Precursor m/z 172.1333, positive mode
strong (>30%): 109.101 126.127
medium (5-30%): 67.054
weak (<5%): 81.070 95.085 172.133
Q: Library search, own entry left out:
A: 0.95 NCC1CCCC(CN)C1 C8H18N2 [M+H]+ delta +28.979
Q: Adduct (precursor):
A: [M+H]+
Q: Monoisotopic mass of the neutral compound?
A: 171.1259
Q: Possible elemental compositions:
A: C9H17NO2 (+0.6 ppm)
Q: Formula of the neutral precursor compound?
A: C9H17NO2
Q: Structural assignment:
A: CC1CCCC(C(N)C(=O)O)C1
Q: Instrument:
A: Orbitrap ID-X
Q: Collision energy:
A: NCE 30%
